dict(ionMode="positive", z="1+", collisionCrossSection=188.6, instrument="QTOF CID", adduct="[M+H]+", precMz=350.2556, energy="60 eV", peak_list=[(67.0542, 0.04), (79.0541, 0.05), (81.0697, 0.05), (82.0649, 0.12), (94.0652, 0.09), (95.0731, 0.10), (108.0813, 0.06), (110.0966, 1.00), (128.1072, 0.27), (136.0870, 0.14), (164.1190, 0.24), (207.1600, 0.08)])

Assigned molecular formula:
C18H31N5O2
Structure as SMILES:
CCC1CN(C(=O)CN2CCCC(Cn3nc(C)nc3C)C2)CCO1
